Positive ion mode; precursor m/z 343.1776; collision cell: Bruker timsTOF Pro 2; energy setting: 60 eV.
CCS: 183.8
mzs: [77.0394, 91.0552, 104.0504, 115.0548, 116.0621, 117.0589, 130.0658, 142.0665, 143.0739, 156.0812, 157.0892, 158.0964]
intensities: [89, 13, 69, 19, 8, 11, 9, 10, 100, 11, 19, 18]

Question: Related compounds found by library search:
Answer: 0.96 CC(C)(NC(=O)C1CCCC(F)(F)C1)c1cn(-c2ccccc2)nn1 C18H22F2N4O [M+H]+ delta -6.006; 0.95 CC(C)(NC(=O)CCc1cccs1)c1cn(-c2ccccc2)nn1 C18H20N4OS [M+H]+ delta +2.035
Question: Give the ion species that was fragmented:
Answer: [M+H]+
Question: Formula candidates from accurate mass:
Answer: C15H23FN4O4 (0.0 ppm), C11H28ClN6O2P (+1.0 ppm), C18H22N4O3 (+3.3 ppm), C13H28FN2O5P (-4.9 ppm), C15H26ClF3N2O (+5.1 ppm); 47 CHNOPSFCl formulas within 10 ppm
Question: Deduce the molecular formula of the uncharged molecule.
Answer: C18H22N4O3
Question: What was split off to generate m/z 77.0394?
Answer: C12H18N4O3
Question: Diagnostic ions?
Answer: 77.0394 = phenyl
Question: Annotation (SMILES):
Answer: n1nn(-c2ccccc2)cc1C(C)(C)NC(=O)C1CCC(C(=O)O)C1
